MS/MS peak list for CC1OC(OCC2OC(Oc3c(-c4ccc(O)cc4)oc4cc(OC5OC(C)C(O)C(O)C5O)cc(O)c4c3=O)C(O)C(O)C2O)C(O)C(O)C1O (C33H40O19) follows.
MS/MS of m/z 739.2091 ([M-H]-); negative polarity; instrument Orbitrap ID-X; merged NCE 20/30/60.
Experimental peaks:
227.0343 12
255.0292 39 C14H7O5-
256.0365 5 C14H8O5-
257.0447 4 C14H9O5-
283.0241 100 C15H7O6-
284.0318 69 C15H8O6-
285.0399 41 C15H9O6-
593.1511 16 C27H29O15-
